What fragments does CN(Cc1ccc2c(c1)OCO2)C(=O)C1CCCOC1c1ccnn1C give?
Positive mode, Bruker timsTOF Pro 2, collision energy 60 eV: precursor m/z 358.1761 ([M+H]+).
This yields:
135.044 100 [C8H7O2+]; 77.039 19 [C6H5+]; 137.071 12 [C7H9N2O+]; 105.034 9 [C7H5O+]; 79.054 8 [C6H7+]; 95.060 3 [C5H7N2+]; 165.103 2 [C9H13N2O+]
